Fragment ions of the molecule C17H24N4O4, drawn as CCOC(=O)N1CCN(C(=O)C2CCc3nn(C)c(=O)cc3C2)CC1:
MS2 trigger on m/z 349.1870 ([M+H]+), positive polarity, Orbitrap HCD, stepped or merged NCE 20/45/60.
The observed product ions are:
strong (>30%): 163.086 349.187
medium (5-30%): 87.091 113.071 135.091 159.113 191.081
weak (<5%): 85.076 126.010 161.071 277.166
